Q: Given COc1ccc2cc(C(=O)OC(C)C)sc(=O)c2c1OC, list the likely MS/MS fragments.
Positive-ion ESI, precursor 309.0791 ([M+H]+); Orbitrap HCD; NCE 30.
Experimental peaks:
|m/z|rel. int. [%]|label|
|---:|---:|---:|
|267.0320|100|C12H11O5S+|
|252.0086|60|C11H8O5S+|
|223.0060|6|C10H7O4S+|
|221.0268|3|C11H9O3S+|
